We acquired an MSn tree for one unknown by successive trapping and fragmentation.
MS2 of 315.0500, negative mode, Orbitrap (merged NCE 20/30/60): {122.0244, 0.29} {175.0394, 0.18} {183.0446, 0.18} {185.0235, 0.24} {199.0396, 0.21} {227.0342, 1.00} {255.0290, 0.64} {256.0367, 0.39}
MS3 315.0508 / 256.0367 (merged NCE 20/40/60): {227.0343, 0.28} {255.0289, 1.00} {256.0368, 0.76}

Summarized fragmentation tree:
C16H11O7-, minus C2H3O2 gives C14H8O5-
Adduct: [M+HCOO]-
Formula: C15H10O5
Class: Anthraquinones
Smiles: Cc1cc(O)c2c(c1)C(=O)c1cc(O)cc(O)c1C2=O
Name: emodin
Reported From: Senna alata, Cassia javanica, Senna sophera, Cassia fastuosa, among others
